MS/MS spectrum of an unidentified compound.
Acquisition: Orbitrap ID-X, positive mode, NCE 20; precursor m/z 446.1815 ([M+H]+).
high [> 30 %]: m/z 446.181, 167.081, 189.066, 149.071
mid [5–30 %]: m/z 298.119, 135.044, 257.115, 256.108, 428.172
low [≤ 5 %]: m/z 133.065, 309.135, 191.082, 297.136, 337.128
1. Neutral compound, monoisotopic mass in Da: 445.1750
2. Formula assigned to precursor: C24H24N5O4+
3. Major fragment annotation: 428.172 C24H22N5O3+, 298.119 C16H16N3O3+, 256.108 C14H14N3O2+, 191.082 C10H11N2O2+, 189.066 C10H9N2O2+, 149.071 C8H9N2O+, 135.044 C8H7O2+
4. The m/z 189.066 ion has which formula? C10H9N2O2+
5. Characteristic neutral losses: H2O (water) to 428.172
6. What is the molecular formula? C24H23N5O4
7. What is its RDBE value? 16
8. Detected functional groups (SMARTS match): amide, methoxy, benzene ring, pyrazole
9. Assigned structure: COc1ccc(-c2nnc(COc3ccc(NC(=O)c4n[nH]c5c4CCCC5)cc3)o2)cc1
